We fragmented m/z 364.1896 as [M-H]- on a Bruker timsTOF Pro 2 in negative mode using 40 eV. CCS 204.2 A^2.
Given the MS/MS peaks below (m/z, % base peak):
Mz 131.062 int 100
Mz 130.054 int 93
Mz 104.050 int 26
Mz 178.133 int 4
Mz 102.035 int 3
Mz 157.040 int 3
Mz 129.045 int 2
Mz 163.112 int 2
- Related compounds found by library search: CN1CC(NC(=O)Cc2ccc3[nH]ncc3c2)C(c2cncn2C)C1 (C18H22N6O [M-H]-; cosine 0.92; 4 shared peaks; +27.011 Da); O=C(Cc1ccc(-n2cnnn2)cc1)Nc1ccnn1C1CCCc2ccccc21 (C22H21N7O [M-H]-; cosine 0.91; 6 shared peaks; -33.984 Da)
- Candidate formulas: C19H23N7O (+1.3 ppm), C18H28ClN5O (-3.7 ppm), C15H31N3O5S (-4.3 ppm); 43 CHNOPSFCl formulas within 10 ppm
- Molecular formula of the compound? C19H23N7O
- Interpreted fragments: 131.062 C8H7N2-; 130.054 C8H6N2-; 104.050 C7H6N-
- What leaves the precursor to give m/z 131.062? C11H15N5O
- What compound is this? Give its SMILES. Cn1nc(C2CCCCC2)cc1NC(=O)Cc1ccc(-n2cnnn2)cc1
- What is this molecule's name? N-(3-cyclohexyl-1-methyl-1H-pyrazol-5-yl)-2-[4-(1H-1,2,3,4-tetrazol-1-yl)phenyl]acetamide
